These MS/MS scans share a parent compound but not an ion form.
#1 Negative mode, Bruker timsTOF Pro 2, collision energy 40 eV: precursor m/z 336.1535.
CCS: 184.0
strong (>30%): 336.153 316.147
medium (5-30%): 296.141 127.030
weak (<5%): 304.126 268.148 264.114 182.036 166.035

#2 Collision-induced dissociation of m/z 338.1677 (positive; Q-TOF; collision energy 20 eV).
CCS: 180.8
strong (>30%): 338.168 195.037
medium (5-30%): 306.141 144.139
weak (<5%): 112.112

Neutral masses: 337.1608 from 336.1535 as [M-H]-, 337.1604 from 338.1677 as [M+H]+.
FORMULA	C17H21F2N3O2
FRAGMENTS	from the [M+H]+ precursor, 306.141 C16H18F2N3O+; 195.037 C9H5F2N2O+; 144.139 C8H18NO+; 112.112 C7H14N+
SMILES	COC1CCN(C(=O)c2ccc3[nH]c(C(F)F)nc3c2)CC1(C)C
